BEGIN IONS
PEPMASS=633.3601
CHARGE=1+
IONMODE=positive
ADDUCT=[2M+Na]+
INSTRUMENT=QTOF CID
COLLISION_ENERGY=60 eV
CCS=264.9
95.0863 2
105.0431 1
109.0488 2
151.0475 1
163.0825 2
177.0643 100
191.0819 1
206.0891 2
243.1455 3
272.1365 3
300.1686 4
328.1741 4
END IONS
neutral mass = 305.1852
formula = C15H23N5O2
fragments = 328.1741 C15H23N5NaO2+
groups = amide
smiles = CN(C)C(=O)Cn1cc(C(=O)N(C)C(C2CC2)C2CC2)nn1
name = N-(dicyclopropylmethyl)-1-[(dimethylcarbamoyl)methyl]-N-methyl-1H-1,2,3-triazole-4-carboxamide
